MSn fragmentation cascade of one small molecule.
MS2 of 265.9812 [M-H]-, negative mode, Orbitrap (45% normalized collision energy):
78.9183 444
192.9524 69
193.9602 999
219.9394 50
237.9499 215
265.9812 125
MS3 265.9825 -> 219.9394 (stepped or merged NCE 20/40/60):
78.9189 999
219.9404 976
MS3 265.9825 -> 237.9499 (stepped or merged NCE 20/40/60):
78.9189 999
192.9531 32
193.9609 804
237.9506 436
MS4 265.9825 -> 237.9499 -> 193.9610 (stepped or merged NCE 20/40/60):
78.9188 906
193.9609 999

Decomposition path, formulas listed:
C11H9BrNO2- -(C2H6O)-> C9H3BrNO-
C11H9BrNO2- -(C2H4)-> C9H5BrNO2- -(CO2)-> C8H5BrN-
Give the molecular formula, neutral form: C11H10BrNO2
NP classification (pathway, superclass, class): Alkaloids > Tryptophan alkaloids > Simple indole alkaloids
SMILES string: CCOC(=O)c1c[nH]c2cc(Br)ccc12
Substance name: ethyl 6-bromo-1H-indole-3-carboxylate
Found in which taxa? Iotrochota purpurea
